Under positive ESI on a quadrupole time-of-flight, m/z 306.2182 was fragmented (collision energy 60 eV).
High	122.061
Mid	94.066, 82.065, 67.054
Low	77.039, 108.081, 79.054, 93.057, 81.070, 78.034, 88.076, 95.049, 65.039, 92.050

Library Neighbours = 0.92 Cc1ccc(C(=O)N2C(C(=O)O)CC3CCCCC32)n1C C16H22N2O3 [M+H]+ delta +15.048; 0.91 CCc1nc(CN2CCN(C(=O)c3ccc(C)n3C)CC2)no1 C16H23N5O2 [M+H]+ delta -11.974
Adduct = [M+H]+
Candidate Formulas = C10H27N9S (-0.3 ppm), C17H27N3O2 (+2.0 ppm), C16H32ClNO2 (-4.0 ppm), C12H28ClN7 (+4.8 ppm), C14H31N3O2S (-9.1 ppm); 10 CHNOPSFCl formulas within 10 ppm
Formula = C17H27N3O2
Fragments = 122.061 C7H8NO+; 94.066 C6H8N+; 82.065 C5H8N+; 77.039 C6H5+; 67.054 C5H7+
Smiles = C1COCCN1C1(C)CCN(C(=O)c2ccc(C)n2C)CC1
Name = 4-[1-(1,5-dimethyl-1H-pyrrole-2-carbonyl)-4-methylpiperidin-4-yl]morpholine
